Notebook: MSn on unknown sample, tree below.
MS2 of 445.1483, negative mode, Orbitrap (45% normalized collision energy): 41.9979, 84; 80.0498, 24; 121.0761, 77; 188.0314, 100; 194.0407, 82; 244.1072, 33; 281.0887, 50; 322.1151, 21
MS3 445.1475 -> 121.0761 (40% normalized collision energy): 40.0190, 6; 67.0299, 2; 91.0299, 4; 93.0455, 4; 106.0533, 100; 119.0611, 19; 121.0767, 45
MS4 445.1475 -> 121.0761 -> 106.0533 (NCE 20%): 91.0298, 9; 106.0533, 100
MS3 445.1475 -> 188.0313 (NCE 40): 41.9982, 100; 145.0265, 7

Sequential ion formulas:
C22H20F3N4O3- -(C15H11F3N2O3)-> C7H9N2- -(CH3)-> C6H6N2-
{"adduct": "[M-H]-", "formula": "C22H21F3N4O3", "smiles": "O=C(NCc1ccco1)c1cc(C2CCN(C(=O)c3cccc(C(F)(F)F)c3)CC2)[nH]n1"}
